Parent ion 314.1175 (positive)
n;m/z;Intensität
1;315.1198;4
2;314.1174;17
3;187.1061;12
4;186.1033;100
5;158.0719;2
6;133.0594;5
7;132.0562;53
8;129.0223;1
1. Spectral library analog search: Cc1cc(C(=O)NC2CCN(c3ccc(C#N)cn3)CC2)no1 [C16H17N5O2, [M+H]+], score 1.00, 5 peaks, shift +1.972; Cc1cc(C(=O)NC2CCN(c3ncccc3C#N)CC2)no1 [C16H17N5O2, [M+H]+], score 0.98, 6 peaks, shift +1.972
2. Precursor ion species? [M+H]+
3. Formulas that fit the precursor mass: C21H15NO2 (-0.2 ppm), C13H16F5NO2 (+0.3 ppm), C16H16ClN5 (+2.6 ppm), C10H21Cl2N5O2 (+9.6 ppm); 46 CHNOPSFCl formulas within 10 ppm
4. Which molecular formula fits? C16H16ClN5
5. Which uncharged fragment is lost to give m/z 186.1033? C5H5ClN2
6. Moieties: nitrile; pyridine; piperidine; aryl chloride
7. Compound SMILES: N#Cc1ccc(N2CCC(Nc3ccc(Cl)cn3)CC2)nc1
8. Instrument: Bruker timsTOF Pro 2
9. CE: 20 eV
10. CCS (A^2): 175.5
